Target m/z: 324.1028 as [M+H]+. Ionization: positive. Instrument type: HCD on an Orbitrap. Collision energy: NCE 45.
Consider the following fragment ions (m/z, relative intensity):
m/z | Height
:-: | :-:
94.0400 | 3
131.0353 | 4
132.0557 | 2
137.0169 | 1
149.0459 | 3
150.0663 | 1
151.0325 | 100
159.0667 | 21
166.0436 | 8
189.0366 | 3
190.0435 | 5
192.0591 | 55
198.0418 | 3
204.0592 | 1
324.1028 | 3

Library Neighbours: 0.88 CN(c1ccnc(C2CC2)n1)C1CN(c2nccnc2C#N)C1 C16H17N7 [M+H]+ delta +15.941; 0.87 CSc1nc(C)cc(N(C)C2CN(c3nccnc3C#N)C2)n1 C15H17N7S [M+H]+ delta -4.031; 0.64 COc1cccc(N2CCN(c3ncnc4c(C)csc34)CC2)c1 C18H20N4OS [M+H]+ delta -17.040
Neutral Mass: 323.0953
Candidate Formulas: C15H13N7S (+0.6 ppm), C13H22ClNO4S (-0.9 ppm), C13H20Cl2FN3O (-3.8 ppm); 32 CHNOPSFCl formulas within 5 ppm
Formula: C15H13N7S
Precursor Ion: C15H14N7S+
Fragments: 192.0591 C9H10N3S+, 190.0435 C9H8N3S+, 166.0436 C7H8N3S+, 159.0667 C8H7N4+, 131.0353 C6H3N4+, 94.0400 C4H4N3+
Rdbe: 13
Smiles: CN(c1ncnc2ccsc12)C1CN(c2nccnc2C#N)C1
